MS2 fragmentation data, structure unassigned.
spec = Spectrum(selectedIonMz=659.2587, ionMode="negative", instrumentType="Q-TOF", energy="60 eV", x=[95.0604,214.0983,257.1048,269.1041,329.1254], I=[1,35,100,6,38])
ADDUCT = [2M-H]-
FORMULA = C16H18N4O4
SMILES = Cc1nn(C)cc1C(=O)Nc1ccc(C(=O)NCCC(=O)O)cc1
